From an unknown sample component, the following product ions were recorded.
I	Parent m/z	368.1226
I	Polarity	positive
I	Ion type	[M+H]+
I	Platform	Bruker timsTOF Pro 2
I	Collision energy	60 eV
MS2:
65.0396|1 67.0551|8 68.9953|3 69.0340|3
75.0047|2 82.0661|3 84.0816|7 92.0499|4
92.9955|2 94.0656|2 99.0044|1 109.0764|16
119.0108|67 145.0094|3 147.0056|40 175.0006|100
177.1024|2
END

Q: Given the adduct [M+H]+, what is the neutral mass? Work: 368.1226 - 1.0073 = 367.1153 Da.
There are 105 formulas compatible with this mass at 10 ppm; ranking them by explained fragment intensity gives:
C12H14FN9O4 +0.1 ppm, 100%
C17H16F3N3O3 +2.6 ppm, 100%
C15H13N9O3 +3.2 ppm, 100%
Tie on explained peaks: C17H16F3N3O3 vs C15H13N9O3. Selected C17H16F3N3O3 at +2.6 ppm, RDBE 10.
Top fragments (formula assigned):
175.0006 C7H2F3O2+, loss of C10H15N3O
147.0056 C6H2F3O+, loss of C11H15N3O2
119.0108 C5H2F3+, loss of C12H15N3O3
109.0764 C6H9N2+, loss of C11H8F3NO3
92.0499 C6H6N+, loss of C11H11F3N2O3
84.0816 C5H10N+, loss of C12H7F3N2O3
67.0551 C5H7+, loss of C12H10F3N3O3
Fragment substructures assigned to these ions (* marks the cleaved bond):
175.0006 *C(=O)c1cc(F)c(F)c(O)c1F
147.0056 *c1cc(F)c(F)c(O)c1F
84.0816 *NC1(*)CCCC1
67.0551 *C1(*)CCCC1
The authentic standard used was N-[1-(5-cyclopropyl-1,2,4-oxadiazol-3-yl)cyclopentyl]-2,4,5-trifluoro-3-hydroxybenzamide, C17H16F3N3O3, SMILES O=C(NC1(c2noc(C3CC3)n2)CCCC1)c1cc(F)c(F)c(O)c1F.
